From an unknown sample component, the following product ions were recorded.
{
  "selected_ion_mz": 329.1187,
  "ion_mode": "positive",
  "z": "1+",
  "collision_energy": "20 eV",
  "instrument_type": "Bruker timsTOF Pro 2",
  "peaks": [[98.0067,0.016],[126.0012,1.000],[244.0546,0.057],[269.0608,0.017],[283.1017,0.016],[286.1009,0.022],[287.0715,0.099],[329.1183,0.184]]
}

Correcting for [M+H]+, the parent compound comes out at 329.1187 - 1.0073 = 328.1114 Da.
Mass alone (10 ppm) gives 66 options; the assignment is C15H16N6OS, error +2.4 ppm, RDBE 11.
With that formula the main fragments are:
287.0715 C12H11N6OS+, loss of propene (C3H6)
126.0012 C5H4NOS+, loss of C10H13N5
Fragment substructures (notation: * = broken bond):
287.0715 *n1nnnc1-c1ccccc1NC(=O)c1scnc1C
126.0012 *C(=O)c1scnc1C
Everything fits 4-methyl-N-{2-[1-(propan-2-yl)-1H-1,2,3,4-tetrazol-5-yl]phenyl}-1,3-thiazole-5-carboxamide, C15H16N6OS, SMILES Cc1ncsc1C(=O)Nc1ccccc1-c1nnnn1C(C)C.
